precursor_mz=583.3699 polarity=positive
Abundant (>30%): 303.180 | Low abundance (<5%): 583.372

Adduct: [2M+Na]+
Which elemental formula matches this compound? C14H24N4O2
Identify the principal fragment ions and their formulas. 303.180 C14H24N4NaO2+
MS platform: Bruker timsTOF Pro 2
Collision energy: 20/40/60 eV combined
CCS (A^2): 249.8
